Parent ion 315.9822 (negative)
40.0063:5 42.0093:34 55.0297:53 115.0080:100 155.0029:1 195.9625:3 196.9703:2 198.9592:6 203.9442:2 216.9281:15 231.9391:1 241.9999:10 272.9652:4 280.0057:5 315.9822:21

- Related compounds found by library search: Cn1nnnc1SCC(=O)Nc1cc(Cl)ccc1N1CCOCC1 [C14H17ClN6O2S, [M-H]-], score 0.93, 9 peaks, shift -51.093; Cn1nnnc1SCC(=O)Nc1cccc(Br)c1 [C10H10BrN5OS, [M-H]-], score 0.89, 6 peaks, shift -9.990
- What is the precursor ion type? [M-H]-
- Empirical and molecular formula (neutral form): C10H9Cl2N5OS
- Top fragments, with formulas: 280.0057 C10H7ClN5OS-; 216.9281 C8H3Cl2OS-; 115.0080 C2H3N4S-
- Structural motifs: amide, thioether, benzene ring, aryl chloride
- Library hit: N-(2,4-dichlorophenyl)-2-[(1-methyl-1H-tetrazol-5-yl)sulfanyl]acetamide
- Connectivity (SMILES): Cn1nnnc1SCC(=O)Nc1ccc(Cl)cc1Cl
- Instrument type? Orbitrap ID-X
- Which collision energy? NCE 20/30/60 merged
